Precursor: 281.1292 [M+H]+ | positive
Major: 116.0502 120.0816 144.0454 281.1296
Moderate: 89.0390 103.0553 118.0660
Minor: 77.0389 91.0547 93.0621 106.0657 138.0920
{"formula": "C17H16N2O2", "precursor_ion": "C17H17N2O2+", "smiles": "O=C(Nc1ccc(CCO)cc1)c1c[nH]c2ccccc12", "instrument": "Bruker timsTOF Pro 2", "collision_energy": "stepped 20/40/60 eV", "ccs": "170.7"}
